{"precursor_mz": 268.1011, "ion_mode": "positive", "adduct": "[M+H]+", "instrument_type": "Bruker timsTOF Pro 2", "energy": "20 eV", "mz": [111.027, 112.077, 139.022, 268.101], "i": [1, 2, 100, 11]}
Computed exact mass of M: 267.0929. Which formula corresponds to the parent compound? C13H17NO3S. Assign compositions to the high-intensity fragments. 139.022 C7H7OS+. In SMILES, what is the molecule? CCc1ccsc1C(=O)N1CCC(C(=O)O)CC1.
